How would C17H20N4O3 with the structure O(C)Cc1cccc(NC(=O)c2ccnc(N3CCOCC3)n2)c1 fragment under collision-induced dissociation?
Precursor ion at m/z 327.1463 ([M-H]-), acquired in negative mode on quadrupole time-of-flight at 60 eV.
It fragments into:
198.031|0.05
138.068|0.02
119.050|0.02
118.038|0.04
118.032|0.02
95.025|1.00
93.047|0.18
92.026|0.32
91.030|0.03
79.030|0.05
68.015|0.12
CCS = 189.5
